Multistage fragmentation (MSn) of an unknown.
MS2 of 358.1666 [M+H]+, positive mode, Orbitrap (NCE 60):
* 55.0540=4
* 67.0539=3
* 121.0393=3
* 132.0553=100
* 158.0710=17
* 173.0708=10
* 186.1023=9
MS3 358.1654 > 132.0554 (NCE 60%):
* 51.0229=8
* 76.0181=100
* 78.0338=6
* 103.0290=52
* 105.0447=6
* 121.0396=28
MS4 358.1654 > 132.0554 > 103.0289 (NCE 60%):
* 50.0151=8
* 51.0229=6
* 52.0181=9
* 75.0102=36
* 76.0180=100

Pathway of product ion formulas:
C21H20N5O+ -(C14H14N2O)-> C7H6N3+ -(CH3N)-> C6H3N2+
1. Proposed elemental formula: C21H19N5O
2. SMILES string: N#Cc1ccnc(N2CCC(n3nc(-c4ccccc4)ccc3=O)CC2)c1
